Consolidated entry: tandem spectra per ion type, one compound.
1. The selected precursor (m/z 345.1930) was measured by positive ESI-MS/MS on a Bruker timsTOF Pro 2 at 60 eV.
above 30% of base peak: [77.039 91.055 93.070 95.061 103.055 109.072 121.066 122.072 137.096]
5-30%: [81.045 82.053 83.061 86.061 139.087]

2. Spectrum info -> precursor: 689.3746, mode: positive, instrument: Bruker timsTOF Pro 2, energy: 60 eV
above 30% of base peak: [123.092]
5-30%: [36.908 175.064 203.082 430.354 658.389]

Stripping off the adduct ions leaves 344.1857 from 345.1930 as [M+H]+, 344.1837 from 689.3746 as [2M+H]+.
Formula: C18H24N4O3
Fragments: from the [M+H]+ precursor, 122.072 C6H8N3+; 121.066 C8H9O+; 103.055 C8H7+; 91.055 C7H7+; 77.039 C6H5+
Smiles: CCn1cc(C2CN(C(=O)NC(C)c3cccc(O)c3)CCO2)cn1
